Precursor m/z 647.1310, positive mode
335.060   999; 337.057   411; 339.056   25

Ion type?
[2M+Na]+
Deduce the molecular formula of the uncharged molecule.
C14H17ClN2O2S
MS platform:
Bruker timsTOF Pro 2
Collision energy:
40 eV
Collision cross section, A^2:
238.2
